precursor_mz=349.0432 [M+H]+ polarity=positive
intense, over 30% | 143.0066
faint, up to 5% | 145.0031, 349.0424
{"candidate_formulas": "C10H8F3N6O3P (+3.3 ppm), C13H14ClFN2O4S (+3.6 ppm), C10H16F3N2O2PS2 (+4.7 ppm); 140 CHNOPSFCl formulas within 10 ppm", "formula": "C13H14ClFN2O4S", "groups": "amide, lactam, sulfone, benzene ring, aryl fluoride, aryl chloride", "smiles": "CN(Cc1ccc(F)cc1Cl)C(=O)C1CS(=O)(=O)CC(=O)N1", "instrument": "Bruker timsTOF Pro 2", "collision_energy": "20 eV", "ccs": "171.8"}
